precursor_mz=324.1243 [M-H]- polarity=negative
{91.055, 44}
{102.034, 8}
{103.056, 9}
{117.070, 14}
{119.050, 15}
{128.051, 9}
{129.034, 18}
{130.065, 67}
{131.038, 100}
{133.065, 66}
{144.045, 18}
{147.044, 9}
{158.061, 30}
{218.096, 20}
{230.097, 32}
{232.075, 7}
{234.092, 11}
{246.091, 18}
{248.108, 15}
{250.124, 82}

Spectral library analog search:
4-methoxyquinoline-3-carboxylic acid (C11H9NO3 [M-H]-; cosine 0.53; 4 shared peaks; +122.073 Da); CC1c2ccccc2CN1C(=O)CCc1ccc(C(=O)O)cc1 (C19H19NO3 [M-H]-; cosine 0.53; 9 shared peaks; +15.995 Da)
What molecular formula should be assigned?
C19H19NO4
Neutral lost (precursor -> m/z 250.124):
C2H2O3
Groups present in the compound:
carboxylic acid, amide, methoxy, benzene ring
Identify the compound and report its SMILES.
COCc1ccccc1C(=O)N1CCc2c(cccc2C(=O)O)C1
What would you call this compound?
2-[2-(methoxymethyl)benzoyl]-1,2,3,4-tetrahydroisoquinoline-5-carboxylic acid
Which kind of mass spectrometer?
Bruker timsTOF Pro 2
Collision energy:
40 eV
CCS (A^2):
182.2
